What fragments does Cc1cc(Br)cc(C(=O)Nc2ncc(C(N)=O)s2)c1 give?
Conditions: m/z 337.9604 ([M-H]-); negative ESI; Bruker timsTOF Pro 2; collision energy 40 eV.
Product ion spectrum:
[78.9190,204] (Br-) | [97.9943,74] (C3H2N2S-) | [141.0006,137] | [236.9665,999] | [267.9434,214] | [294.9531,89] (C11H8BrN2OS-) | [337.9606,132] (C12H9BrN3O2S-)
